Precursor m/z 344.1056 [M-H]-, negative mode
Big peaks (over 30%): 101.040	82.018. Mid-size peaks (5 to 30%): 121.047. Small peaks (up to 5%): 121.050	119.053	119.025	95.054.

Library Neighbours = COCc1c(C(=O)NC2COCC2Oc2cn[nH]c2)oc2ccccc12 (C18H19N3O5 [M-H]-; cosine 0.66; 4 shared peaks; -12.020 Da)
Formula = C17H16FN3O4
Precursor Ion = C17H15FN3O4-
Fragments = 121.047 C8H6F-; 101.040 C8H5-
Smiles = Cc1c(C(=O)NC2COCC2Oc2cn[nH]c2)oc2ccc(F)cc12
Instrument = Bruker timsTOF Pro 2
Collision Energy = 60 eV
Ccs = 179.7
